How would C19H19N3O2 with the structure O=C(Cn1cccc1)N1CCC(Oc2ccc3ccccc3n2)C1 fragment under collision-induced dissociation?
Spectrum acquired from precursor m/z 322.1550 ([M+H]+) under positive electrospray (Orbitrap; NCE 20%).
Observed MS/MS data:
over 30%: 80.049 [C5H6N+], 146.060 [C9H8NO+], 149.107 [C9H13N2+], 177.102 [C10H13N2O+], 322.154 [C19H20N3O2+]. up to 5%: 70.065 [C4H8N+], 198.091 [C13H12NO+].
